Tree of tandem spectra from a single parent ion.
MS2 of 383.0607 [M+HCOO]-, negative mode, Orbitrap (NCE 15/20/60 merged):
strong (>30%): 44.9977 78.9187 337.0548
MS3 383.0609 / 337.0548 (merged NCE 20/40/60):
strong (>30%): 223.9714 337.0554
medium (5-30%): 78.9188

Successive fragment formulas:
C16H20BrN2O4-, minus CH2O2 gives C15H18BrN2O2-
1. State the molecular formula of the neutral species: C15H19BrN2O2
2. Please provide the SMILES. O=C(NC1CN(C2CCOCC2)C1)c1cccc(Br)c1
